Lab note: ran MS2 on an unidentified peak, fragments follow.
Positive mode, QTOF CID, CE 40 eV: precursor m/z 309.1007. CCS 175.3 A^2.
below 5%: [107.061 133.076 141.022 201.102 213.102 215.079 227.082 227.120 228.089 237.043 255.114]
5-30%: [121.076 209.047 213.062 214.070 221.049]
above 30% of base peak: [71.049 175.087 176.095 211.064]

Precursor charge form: [M+H]+
What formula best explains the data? C15H17ClN2O3
Give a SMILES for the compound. O=C(Nc1ccc(N2CCCC2=O)c(Cl)c1)C1CCCO1
